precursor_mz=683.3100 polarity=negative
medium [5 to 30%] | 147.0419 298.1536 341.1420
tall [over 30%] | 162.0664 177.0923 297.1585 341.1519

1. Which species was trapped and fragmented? [2M-H]-
2. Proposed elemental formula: C19H22N2O4
3. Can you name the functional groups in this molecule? carboxylic acid; methoxy; tertiary amine; benzene ring; pyridine
4. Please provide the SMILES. COc1cc2c(cc1OC)CCN(C(C(=O)O)c1cccnc1)CC2
5. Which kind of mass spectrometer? Bruker timsTOF Pro 2
6. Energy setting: 20/40/60 eV combined
7. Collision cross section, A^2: 269.2
